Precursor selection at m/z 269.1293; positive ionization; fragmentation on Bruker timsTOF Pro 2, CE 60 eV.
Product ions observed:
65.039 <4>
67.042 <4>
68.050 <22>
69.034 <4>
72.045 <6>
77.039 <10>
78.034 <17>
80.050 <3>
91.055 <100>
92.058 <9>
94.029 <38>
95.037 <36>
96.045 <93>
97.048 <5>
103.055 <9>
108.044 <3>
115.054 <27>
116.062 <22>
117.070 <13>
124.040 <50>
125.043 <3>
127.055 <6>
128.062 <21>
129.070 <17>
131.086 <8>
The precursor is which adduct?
[M+H]+
Monoisotopic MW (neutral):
268.1212
Which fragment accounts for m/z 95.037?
C5H5NO+
Which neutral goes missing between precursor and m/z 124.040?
C10H11N
Characteristic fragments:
91.055 = benzyl/tropylium
Give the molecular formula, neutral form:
C16H16N2O2
Compound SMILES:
C1(c2ccccc2)CCN(C(=O)c2cncc(O)c2)C1
